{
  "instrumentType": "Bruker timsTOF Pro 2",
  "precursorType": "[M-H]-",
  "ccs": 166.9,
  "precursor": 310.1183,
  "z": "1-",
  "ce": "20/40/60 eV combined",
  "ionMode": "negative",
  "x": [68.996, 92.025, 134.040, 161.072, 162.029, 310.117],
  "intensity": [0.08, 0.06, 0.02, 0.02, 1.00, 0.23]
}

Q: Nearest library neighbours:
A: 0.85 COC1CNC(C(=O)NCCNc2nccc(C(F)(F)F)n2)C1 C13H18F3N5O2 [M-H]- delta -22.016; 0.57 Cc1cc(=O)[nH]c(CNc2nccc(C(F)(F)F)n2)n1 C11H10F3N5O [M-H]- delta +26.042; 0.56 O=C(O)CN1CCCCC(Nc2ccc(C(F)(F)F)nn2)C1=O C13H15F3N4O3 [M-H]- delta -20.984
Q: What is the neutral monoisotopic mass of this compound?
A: 311.1245
Q: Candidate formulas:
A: C12H18ClN7O (-1.8 ppm), C7H18ClF4N7 (+2.4 ppm), C9H21N5O5S (-2.5 ppm), C15H16F3N3O (+3.3 ppm), C17H17N3O3 (-4.5 ppm); 37 CHNOPSFCl formulas within 10 ppm
Q: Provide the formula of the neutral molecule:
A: C15H16F3N3O
Q: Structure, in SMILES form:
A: CC(c1ccccc1)C(CO)Nc1nccc(C(F)(F)F)n1
Q: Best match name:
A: 3-phenyl-2-{[4-(trifluoromethyl)pyrimidin-2-yl]amino}butan-1-ol
